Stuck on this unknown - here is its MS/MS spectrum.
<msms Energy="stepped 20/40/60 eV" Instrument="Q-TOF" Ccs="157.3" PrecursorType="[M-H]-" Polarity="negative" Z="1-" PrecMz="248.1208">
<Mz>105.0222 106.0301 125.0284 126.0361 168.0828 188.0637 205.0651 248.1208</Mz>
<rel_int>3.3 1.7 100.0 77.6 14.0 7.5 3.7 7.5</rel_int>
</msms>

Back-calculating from [M-H]-, 248.1208 + 1.0073 yields a neutral mass of 249.1281 Da.
Candidate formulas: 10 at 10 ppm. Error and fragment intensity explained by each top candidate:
C13H16FN3O +1.3 ppm, 100%
C10H17F2N3O2 -3.2 ppm, 96%
C16H15N3 +5.9 ppm, 98%
C6H13F2N9 +7.5 ppm, 98%
C8H19N5O2S +8.6 ppm, 98%
Second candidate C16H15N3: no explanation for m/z 105.0222. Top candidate C13H16FN3O: C6H3NO-.
The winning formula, C13H16FN3O, shows a +1.3 ppm deviation and RDBE 7.
With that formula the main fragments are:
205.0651 C10H8FN3O-, loss of C3H7
188.0637 C10H7FN3-, loss of C3H8O
168.0828 C9H11FNO-, loss of C4H4N2
126.0361 C6H5FNO-, loss of C7H10N2
125.0284 C6H4FNO-, loss of C7H11N2
105.0222 C6H3NO-, loss of C7H12FN2
Solution: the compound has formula C13H16FN3O and SMILES CCCOc1cc(F)ccc1NCc1ncc[nH]1.
